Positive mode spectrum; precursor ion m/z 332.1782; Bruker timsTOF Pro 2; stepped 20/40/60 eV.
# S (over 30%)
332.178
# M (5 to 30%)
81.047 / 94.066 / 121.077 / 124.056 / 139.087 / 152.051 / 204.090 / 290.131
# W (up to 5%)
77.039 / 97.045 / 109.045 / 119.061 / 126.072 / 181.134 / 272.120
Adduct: [M+H]+
Formula: C18H22FN3O2
Smiles: Cc1ccc(NC(=O)C2CCOC2c2cnn(C(C)C)c2)cc1F
